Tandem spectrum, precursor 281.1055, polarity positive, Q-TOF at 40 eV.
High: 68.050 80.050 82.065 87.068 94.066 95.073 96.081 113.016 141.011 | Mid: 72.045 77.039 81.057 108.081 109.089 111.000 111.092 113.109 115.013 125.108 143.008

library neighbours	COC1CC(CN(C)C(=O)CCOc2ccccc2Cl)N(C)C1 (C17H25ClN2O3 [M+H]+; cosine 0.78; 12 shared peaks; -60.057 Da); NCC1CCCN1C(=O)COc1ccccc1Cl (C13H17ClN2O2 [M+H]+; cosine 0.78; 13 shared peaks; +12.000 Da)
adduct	[M+H]+
neutral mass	280.0979
formula	C14H17ClN2O2
fragments	141.011 C7H6ClO+; 113.016 C6H6Cl+; 96.081 C6H10N+; 95.073 C6H9N+; 94.066 C6H8N+; 87.068 C4H9NO+; 82.065 C5H8N+; 68.050 C4H6N+
diagnostic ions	77.039 = phenyl
smiles	O=C(COc1ccccc1Cl)N1CCC2CNCC21
